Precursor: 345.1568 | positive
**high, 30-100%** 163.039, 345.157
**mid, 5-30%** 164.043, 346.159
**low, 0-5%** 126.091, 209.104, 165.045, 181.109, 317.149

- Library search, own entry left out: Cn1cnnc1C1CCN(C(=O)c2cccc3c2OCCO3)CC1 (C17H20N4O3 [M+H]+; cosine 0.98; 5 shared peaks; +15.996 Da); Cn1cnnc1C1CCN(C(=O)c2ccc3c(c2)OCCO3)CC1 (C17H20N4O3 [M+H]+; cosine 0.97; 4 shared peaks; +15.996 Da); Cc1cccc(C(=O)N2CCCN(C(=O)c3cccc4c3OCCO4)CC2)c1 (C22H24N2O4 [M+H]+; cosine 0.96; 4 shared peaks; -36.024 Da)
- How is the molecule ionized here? [M+H]+
- Determine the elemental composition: C17H20N4O4
- Which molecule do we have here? 4-[(3S,4S)-1-(2,3-dihydro-1,4-benzodioxine-6-carbonyl)-4-methoxypyrrolidin-3-yl]-1-methyl-1H-1,2,3-triazole
- In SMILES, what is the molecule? COC1CN(C(=O)c2ccc3c(c2)OCCO3)CC1c1cn(C)nn1
- Which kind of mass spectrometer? Bruker timsTOF Pro 2
- CE: 20 eV
- CCS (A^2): 181.5
